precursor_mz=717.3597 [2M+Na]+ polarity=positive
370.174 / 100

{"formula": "C18H25N3O4", "precursor_ion": "C36H50N6NaO8+", "fragments": "370.174 C18H25N3NaO4+", "instrument": "Bruker timsTOF Pro 2", "collision_energy": "40 eV", "ccs": "259.4"}
